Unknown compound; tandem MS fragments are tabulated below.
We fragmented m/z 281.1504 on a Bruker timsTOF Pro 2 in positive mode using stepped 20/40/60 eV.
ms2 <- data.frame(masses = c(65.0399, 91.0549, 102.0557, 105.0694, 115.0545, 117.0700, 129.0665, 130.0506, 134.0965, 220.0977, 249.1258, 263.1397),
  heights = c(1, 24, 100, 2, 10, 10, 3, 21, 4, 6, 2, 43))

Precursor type [M+H]+; M(neutral) = 281.1504 - 1.0073 = 280.1431 Da.
19 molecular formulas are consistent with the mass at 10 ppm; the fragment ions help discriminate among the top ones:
C11H21FN2O5 -1.2 ppm, 78%
C14H20N2O4 +2.9 ppm, 99%
C9H21ClN6O2 +6.0 ppm, 68%
C8H21N6O3P +6.6 ppm, 88%
C11H24N2O4S -9.1 ppm, 55%
The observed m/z 249.1258 matches C13H17N2O3+, which is contained in C14H20N2O4 and absent from C8H21N6O3P.
C14H20N2O4 was retained as the molecular formula: +2.9 ppm, RDBE 6, best fragment agreement.
Proposed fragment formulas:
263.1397 C14H19N2O3+, loss of water (H2O)
130.0506 C5H8NO3+, loss of C9H13NO
115.0545 C9H7+, loss of C5H14N2O4
102.0557 C4H8NO2+, loss of C10H13NO2
91.0549 C7H7+, loss of C7H14N2O4; benzyl/tropylium
We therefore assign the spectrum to c1(CC(CO)NC(=O)CN(C)C(=O)OC)ccccc1, a compound of formula C14H20N2O4.
